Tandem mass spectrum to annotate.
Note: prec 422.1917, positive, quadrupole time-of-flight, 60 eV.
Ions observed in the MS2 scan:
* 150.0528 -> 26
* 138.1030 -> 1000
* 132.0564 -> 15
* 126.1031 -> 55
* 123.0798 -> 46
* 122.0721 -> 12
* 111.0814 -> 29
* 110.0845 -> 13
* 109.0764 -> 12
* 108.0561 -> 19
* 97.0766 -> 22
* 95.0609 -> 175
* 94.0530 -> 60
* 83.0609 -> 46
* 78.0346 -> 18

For [M+H]+ the neutral molecule weighs 422.1917 - 1.0073 = 421.1844.
Of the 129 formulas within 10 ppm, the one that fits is C19H22F3N7O (+1.5 ppm, RDBE 11).
Subformula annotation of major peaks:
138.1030 C7H12N3+, loss of C12H11F3N4O
126.1031 C6H12N3+, loss of C13H11F3N4O
83.0609 C4H7N2+, loss of C15H16F3N5O
Fragmentation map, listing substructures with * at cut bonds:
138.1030 *Cc1cnc(N(C)C)n1C
126.1031 *c1cnc(N(C)C)n1C
83.0609 *c1cnc(*)n1C
Note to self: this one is CN(C)c1ncc(CN2CCC(c3nc(-c4ccccn4)no3)(C(F)(F)F)C2)n1C, C19H22F3N7O.
